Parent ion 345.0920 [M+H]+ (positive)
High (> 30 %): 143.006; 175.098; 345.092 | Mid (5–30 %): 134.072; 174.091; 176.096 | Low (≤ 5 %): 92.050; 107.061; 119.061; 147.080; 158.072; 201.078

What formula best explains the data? C17H14ClFN4O
Write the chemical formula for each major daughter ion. 175.098 C9H11N4+, 143.006 C7H5ClF+
From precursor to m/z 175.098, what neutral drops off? C8H4ClFO
What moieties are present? amide; benzene ring; aryl fluoride; aryl chloride
Putative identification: 2-(2-chloro-4-fluorophenyl)-N-[3-(5-methyl-1H-1,2,4-triazol-3-yl)phenyl]acetamide
What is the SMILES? c1(NC(=O)Cc2ccc(F)cc2Cl)cccc(-c2n[nH]c(C)n2)c1
Instrument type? Bruker timsTOF Pro 2
Energy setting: 40 eV
CCS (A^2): 186.7
